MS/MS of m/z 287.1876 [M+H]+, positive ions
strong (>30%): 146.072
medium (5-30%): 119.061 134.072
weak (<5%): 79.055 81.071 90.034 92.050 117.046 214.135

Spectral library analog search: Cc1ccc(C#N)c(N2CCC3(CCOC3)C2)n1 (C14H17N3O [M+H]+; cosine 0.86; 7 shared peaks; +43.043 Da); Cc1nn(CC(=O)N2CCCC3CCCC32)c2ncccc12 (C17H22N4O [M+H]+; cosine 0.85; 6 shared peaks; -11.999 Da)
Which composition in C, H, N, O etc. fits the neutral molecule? C16H22N4O
Assign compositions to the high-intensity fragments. 146.072 C8H8N3+; 134.072 C7H8N3+; 119.061 C7H7N2+
Give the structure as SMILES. c1(C#N)ccc(C)nc1NCC1(C(=O)N(C)C)CCCC1
Which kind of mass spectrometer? Bruker timsTOF Pro 2
Collision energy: 40 eV
Collision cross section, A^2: 169.0
